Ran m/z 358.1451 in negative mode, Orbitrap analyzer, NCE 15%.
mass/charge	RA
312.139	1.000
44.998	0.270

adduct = [M+HCOO]-
candidate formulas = C22H19NO (+0.7 ppm), C12H17F2N7O (+2.0 ppm), C12H28NO4PS (-2.5 ppm), C19H20FNO2 (-2.9 ppm); 16 CHNOPSFCl formulas within 5 ppm
formula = C22H19NO
groups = amide, benzene ring
smiles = O=C(CCc1ccccc1)Nc1ccc2c(c1)Cc1ccccc1-2
name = N-(9H-fluoren-2-yl)-3-phenylpropanamide
